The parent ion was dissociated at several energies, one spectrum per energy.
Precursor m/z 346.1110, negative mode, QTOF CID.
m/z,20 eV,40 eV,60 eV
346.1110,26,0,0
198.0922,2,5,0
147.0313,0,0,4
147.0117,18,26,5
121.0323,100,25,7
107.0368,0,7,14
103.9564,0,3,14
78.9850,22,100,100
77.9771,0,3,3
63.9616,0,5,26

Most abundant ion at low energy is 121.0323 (C4H9O2S-); at high energy it is 78.9850 (CH3O2S-).
1. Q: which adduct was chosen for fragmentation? [M-H]-
2. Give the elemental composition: C18H21NO4S
3. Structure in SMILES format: Cc1cccc(Oc2ccc(NC(=O)CS(=O)(=O)C(C)C)cc2)c1
